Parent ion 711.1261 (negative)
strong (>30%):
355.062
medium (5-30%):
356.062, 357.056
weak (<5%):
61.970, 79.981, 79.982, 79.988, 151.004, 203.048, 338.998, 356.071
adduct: [2M-H]-
formula: C15H17FN2O3S2
precursor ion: C30H33F2N4O6S4-
smiles: NS(=O)(=O)CC1CCCN(C(=O)c2cc3c(F)cccc3s2)C1
instrument: Bruker timsTOF Pro 2
collision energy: 40 eV
ccs: 240.6
